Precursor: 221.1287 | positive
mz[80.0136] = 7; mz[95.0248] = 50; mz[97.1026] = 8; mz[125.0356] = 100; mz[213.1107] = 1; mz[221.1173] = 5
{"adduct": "[M+H-CH3OH]+", "neutral_mass": "252.1474", "formula": "C13H20N2O3", "smiles": "COCc1nocc1C(=O)NC1CCC(C)CC1", "name": "3-(methoxymethyl)-N-[(1r,4r)-4-methylcyclohexyl]-1,2-oxazole-4-carboxamide", "instrument": "Bruker timsTOF Pro 2", "collision_energy": "20/40/60 eV combined", "ccs": "151.5"}
